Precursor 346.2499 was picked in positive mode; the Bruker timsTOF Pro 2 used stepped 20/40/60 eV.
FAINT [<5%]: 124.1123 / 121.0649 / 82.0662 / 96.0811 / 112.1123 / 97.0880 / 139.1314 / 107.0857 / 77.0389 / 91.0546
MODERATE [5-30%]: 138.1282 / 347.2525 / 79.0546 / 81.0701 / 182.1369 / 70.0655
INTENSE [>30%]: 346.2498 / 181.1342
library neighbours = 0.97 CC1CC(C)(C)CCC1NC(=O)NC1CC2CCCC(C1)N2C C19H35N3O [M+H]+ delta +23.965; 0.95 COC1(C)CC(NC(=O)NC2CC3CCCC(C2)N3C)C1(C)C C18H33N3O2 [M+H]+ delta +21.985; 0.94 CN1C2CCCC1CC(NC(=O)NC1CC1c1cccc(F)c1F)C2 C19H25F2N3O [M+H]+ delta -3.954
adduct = [M+H]+
candidate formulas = C19H36ClNO2 (-2.4 ppm), C20H31N3O2 (+2.9 ppm), C15H32ClN7 (+5.4 ppm); 14 CHNOPSFCl formulas within 10 ppm
formula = C20H31N3O2
fragments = 181.1342 C10H17N2O+, 138.1282 C9H16N+, 81.0701 C6H9+, 79.0546 C6H7+, 70.0655 C4H8N+
smiles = COc1ccc(CCCNC(=O)NC2CC3CCCC(C2)N3C)cc1
